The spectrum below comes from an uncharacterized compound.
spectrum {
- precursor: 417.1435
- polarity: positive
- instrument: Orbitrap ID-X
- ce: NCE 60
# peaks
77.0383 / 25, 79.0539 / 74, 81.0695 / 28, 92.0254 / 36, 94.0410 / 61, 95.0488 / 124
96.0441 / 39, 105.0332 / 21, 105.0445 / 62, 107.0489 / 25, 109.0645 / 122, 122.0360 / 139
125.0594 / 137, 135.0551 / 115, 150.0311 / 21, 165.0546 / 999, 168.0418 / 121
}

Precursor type [M+H]+; M(neutral) = 417.1435 - 1.0073 = 416.1362 Da.
Candidate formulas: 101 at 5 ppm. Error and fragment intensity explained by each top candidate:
C18H21N6O4P +0.1 ppm, 100%
C19H21ClN6O3 -0.3 ppm, 100%
C24H20N2O5 -2.4 ppm, 100%
Tied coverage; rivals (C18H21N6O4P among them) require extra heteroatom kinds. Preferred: C24H20N2O5, -2.4 ppm, RDBE 16.
Assigned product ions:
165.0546 C9H9O3+, loss of C15H12N2O2
125.0594 C7H9O2+, loss of C17H12N2O3
122.0360 C7H6O2+, loss of C17H15N2O3
109.0645 C7H9O+, loss of C17H12N2O4
105.0445 C6H5N2+, loss of C18H16O5
95.0488 C6H7O+, loss of C18H14N2O4
94.0410 C6H6O+, loss of C18H15N2O4
92.0254 C6H4O+, loss of C18H17N2O4
79.0539 C6H7+, loss of C18H14N2O5
The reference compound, COc1ccc(OC)c(C(=O)c2oc3cc(NC(=O)c4ccccn4)ccc3c2C)c1, has the formula C24H20N2O5.
